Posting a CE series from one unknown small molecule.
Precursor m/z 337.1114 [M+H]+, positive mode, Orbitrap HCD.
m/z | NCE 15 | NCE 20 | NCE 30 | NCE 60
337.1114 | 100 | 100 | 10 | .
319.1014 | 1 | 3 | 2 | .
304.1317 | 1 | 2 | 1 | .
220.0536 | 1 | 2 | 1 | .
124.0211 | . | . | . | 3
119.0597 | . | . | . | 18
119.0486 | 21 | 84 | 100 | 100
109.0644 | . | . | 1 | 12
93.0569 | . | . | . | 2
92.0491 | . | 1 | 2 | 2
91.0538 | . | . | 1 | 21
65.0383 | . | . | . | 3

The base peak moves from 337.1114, C18H17N4OS+, at the lowest energy to 119.0486, C8H7O+, at the highest.
- What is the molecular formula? C18H16N4OS
- Translate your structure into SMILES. c1ccc(CSc2ccc(NC(=O)c3ccc(C)cc3)nn2)cn1
